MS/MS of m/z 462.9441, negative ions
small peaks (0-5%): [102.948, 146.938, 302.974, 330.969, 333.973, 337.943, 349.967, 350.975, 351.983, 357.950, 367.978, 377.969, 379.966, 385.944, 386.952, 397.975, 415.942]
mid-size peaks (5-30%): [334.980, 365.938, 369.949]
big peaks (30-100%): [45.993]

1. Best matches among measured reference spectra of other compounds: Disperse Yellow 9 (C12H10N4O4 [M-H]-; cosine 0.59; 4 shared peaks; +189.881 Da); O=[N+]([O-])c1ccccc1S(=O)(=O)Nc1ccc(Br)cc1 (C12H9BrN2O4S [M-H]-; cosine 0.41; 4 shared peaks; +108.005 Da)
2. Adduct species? [M-H]-
3. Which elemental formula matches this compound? C13H4Cl2F6N4O4
4. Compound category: Benzenoids > Benzene and substituted derivatives > Trifluoromethylbenzenes
5. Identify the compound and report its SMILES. O=[N+]([O-])c1cc(C(F)(F)F)c(Cl)c([N+](=O)[O-])c1Nc1ncc(C(F)(F)F)cc1Cl
6. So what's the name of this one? Fluazinam
7. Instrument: Orbitrap ID-X
8. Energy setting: NCE 60%
